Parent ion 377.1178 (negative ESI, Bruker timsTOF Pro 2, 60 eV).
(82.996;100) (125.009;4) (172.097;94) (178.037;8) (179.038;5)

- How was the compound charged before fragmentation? [M-H]-
- Computed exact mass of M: 378.1249
- Candidate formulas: C13H21Cl2FN8 (+0.1 ppm), C18H22N2O5S (+0.4 ppm), C13H25F2O8P (-1.1 ppm); 134 CHNOPSFCl formulas within 10 ppm
- Chemical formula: C18H22N2O5S
- What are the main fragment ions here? 172.097 C8H14NO3-; 82.996 C4H3S-
- Lost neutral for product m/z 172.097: C10H7NO2S
- Which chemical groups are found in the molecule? carboxylic acid, amide, thiophene
- Structural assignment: Cc1oc(-c2cccs2)nc1CC(=O)N(CCC(=O)O)CC1CCCO1
